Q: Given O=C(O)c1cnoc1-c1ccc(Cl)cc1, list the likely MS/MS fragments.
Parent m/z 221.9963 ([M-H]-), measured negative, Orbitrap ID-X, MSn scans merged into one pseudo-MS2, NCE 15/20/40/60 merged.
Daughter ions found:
# LARGE, above 30% of base peak
178.0060 135.9956 65.9983
# SMALL, below 5%
142.0294 41.0031
